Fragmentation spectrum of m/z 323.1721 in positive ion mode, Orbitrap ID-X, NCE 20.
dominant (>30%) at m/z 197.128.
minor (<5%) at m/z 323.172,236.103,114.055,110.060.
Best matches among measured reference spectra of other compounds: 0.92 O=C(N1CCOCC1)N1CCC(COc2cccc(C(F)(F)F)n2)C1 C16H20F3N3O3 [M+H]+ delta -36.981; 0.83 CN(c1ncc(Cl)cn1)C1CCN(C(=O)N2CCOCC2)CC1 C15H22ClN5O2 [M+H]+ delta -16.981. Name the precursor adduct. [M+H]+. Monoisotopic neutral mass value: 322.1641. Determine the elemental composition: C15H22N4O4. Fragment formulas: 197.128 C10H17N2O2+; 114.055 C5H8NO2+; 110.060 C6H8NO+. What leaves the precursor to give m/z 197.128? C5H6N2O2. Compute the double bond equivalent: 7. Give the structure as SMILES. O1CCN(C(=O)N2CCCC(Oc3cncc(OC)n3)C2)CC1.
